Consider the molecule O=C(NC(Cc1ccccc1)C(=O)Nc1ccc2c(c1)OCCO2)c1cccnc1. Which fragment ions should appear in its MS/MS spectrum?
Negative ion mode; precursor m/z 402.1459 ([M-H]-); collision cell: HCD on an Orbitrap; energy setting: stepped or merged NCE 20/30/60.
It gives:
intense (over 30%) | 41.9979 121.0399 252.0649 280.0963 402.1445
moderate (5 to 30%) | 122.0238 205.0607 251.0811
